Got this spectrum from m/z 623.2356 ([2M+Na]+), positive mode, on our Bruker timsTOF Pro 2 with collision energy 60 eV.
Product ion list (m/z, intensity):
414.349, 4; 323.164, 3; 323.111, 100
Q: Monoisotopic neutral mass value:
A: 300.1222
Q: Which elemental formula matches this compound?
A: C15H16N4O3
